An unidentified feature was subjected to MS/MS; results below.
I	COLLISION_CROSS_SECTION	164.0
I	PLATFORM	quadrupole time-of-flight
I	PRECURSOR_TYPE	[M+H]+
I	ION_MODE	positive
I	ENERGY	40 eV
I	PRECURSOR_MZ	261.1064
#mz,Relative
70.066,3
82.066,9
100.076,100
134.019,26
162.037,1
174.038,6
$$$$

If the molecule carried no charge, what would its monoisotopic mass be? 260.0983
Elemental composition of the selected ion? C14H17N2OS+
Product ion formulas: 174.038 C10H8NS+; 100.076 C5H10NO+; 82.066 C5H8N+
Fragment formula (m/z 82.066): C5H8N+
Which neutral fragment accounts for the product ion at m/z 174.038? C4H9NO
Key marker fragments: 70.066 = pyrrolinium (proline/pyrrolidine immonium)
Give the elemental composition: C14H16N2OS
Rings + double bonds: 8
Substructure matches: alcohol; tertiary amine; benzene ring; pyrrolidine; thiazole
Inferred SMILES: OC1CCN(Cc2nc(-c3ccccc3)cs2)C1
